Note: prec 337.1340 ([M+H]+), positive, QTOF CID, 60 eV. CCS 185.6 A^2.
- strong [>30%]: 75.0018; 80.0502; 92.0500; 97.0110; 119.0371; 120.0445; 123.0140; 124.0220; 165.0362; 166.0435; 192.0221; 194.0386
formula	C15H20N4O3S
smiles	CC(C)(C)C(CO)NC(=O)Nc1nnc(C=Cc2ccco2)s1
